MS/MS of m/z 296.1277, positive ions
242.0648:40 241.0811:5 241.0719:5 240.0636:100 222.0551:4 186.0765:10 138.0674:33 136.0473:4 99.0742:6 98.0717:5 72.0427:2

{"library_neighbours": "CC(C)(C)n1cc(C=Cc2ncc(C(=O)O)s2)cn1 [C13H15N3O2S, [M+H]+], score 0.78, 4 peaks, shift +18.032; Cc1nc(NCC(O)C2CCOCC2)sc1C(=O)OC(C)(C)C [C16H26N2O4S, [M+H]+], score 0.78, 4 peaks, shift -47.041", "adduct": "[M+H]+", "neutral_mass": "295.1200", "formula": "C13H18ClN5O", "precursor_ion": "C13H19ClN5O+", "groups": "amide, pyrazole, aryl chloride", "smiles": "Cc1cc(NC(=O)Cn2cc(Cl)cn2)n(C(C)(C)C)n1", "instrument": "Bruker timsTOF Pro 2", "collision_energy": "20 eV", "ccs": "168.1"}
